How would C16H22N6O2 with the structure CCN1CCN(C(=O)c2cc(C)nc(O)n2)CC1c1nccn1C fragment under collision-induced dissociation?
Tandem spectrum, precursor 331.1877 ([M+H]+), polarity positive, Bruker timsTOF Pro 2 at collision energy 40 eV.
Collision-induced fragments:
249.1353:313[C12H17N4O2+] 221.1405:80[C11H17N4O+] 192.0776:130[C9H10N3O2+] 112.1002:999[C6H12N2+] 111.0922:82[C6H11N2+] 97.0766:186[C5H9N2+] 84.0817:555[C5H10N+] 83.0612:448[C4H7N2+]
